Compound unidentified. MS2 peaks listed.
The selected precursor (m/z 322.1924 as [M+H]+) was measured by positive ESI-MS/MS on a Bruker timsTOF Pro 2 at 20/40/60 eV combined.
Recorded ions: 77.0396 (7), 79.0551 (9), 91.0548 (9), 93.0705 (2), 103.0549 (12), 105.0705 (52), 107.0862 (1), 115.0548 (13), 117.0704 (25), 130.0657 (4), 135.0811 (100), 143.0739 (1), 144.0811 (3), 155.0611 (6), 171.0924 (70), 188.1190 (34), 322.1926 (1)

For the [M+H]+ case the neutral comes to 322.1924 - 1.0073 = 321.1851 Da.
Neutral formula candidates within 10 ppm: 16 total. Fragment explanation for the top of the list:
C17H24FN3O2 -0.4 ppm, 94%
C20H23N3O +3.1 ppm, 95%
C17H27N3OS -7.3 ppm, 94%
C20H23N3O accounts for the largest share of fragment intensity and is selected (+3.1 ppm, RDBE 11).
How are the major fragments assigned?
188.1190 C11H14N3+, loss of C9H10O
171.0924 C11H11N2+, loss of C9H13NO
135.0811 C9H11O+, loss of C11H13N3
117.0704 C9H9+, loss of C11H15N3O
115.0548 C9H7+, loss of C11H17N3O
105.0705 C8H9+, loss of C12H15N3O
103.0549 C8H7+, loss of C12H17N3O
All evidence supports C20H23N3O with the connectivity CC(NCc1cccc(-c2cnn(C)c2)c1)c1cccc(CO)c1.
